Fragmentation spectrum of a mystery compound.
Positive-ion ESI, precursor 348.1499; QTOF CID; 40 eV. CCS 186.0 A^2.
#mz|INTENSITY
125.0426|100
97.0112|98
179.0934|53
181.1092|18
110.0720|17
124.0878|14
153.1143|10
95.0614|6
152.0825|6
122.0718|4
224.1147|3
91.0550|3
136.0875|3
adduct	[M+H]+
formula	C16H21N5O2S
smiles	CCC(NC(=O)N1CCN(c2cnn(C)c2)C(=O)C1)c1cccs1
